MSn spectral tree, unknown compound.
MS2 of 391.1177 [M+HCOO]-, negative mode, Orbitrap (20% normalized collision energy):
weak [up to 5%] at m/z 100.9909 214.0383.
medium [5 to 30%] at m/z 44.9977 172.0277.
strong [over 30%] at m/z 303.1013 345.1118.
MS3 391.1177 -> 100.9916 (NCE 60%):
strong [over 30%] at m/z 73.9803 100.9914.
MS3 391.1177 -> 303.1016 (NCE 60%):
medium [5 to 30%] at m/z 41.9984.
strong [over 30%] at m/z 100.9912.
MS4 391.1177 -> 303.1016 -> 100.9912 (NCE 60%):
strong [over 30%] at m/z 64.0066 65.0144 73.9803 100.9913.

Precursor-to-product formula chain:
C18H20ClN4O4- -(C15H18N2O4)-> C3H2ClN2-
C18H20ClN4O4- -(C3H4O3)-> C15H16ClN4O- -(C12H14N2O)-> C3H2ClN2-
Molecular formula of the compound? C17H19ClN4O2. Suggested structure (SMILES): CC(=O)N1CCC(NC(=O)CCn2cc(Cl)cn2)c2ccccc21.
